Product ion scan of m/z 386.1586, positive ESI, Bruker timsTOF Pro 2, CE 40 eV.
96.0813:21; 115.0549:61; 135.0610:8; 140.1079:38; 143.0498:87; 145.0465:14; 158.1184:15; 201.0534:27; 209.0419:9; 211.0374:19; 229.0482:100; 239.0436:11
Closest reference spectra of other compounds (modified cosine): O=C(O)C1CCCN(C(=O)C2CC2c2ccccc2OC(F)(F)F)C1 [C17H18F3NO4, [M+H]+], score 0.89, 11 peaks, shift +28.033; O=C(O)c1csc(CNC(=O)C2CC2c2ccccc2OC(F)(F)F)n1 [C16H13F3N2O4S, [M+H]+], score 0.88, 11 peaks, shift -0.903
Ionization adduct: [M+H]+
Best-fit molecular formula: C19H22F3NO4
Present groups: carboxylic acid; amide; benzene ring; piperidine; trifluoromethyl
SMILES: O=C(O)CCC1CCCN(C(=O)C2CC2c2ccccc2OC(F)(F)F)C1
Putative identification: 3-(1-{2-[2-(trifluoromethoxy)phenyl]cyclopropanecarbonyl}piperidin-3-yl)propanoic acid
